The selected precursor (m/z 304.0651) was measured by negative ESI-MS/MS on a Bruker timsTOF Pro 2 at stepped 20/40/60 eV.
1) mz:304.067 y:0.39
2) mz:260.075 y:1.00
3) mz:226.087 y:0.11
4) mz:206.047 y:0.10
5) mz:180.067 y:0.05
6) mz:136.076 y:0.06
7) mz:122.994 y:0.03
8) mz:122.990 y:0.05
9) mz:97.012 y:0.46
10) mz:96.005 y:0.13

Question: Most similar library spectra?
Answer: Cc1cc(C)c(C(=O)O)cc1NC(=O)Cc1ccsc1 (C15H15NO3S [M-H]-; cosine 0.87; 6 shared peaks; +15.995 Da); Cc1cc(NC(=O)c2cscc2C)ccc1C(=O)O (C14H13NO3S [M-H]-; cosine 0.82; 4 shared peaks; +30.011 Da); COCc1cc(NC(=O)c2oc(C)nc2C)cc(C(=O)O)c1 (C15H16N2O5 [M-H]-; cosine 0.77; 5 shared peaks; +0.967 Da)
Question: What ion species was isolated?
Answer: [M-H]-
Question: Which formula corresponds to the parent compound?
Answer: C15H15NO4S
Question: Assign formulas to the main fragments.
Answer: 260.075 C14H14NO2S-, 206.047 C10H8NO4-, 136.076 C8H10NO-, 97.012 C5H5S-, 96.005 C5H4S-
Question: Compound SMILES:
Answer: N(C(=O)Cc1cccs1)c1cc(COC)cc(C(=O)O)c1
